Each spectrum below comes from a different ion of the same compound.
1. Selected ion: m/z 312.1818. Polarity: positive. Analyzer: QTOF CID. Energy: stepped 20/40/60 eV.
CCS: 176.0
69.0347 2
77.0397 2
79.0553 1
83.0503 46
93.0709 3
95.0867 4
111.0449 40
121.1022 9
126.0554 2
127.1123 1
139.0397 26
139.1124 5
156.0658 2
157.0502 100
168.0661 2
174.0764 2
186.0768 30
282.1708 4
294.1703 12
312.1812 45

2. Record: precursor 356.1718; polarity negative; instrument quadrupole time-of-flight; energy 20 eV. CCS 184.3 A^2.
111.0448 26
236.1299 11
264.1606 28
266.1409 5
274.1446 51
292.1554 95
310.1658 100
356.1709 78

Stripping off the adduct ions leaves 311.1745 from 312.1818 as [M+H]+, 311.1736 from 356.1718 as [M+HCOO]-.
FORMULA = C16H25NO5
FRAGMENTS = from the [M+H]+ precursor, 186.0768 C8H12NO4+; 157.0502 C7H9O4+; 139.0397 C7H7O3+; 111.0449 C6H7O2+; 83.0503 C5H7O+
SMILES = C1=C(C(=O)NCC2(C)CCOC2C2CC2)CC(O)C(O)C1O
